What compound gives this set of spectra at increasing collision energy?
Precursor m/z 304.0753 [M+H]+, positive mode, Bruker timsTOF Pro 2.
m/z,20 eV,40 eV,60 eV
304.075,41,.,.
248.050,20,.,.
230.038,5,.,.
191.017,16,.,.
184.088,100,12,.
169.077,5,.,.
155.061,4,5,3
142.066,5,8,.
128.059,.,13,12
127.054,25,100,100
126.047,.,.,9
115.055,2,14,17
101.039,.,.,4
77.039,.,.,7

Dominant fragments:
248.050 C11H10N3O2S+; 191.017 C10H7O2S+; 127.054 C10H7+
What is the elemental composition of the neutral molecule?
C14H13N3O3S
Which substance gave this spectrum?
N-(5-ethyl-1,2,4-oxadiazol-3-yl)naphthalene-2-sulfonamide
Report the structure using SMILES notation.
C(C)c1nc(NS(=O)(=O)c2ccc3ccccc3c2)no1
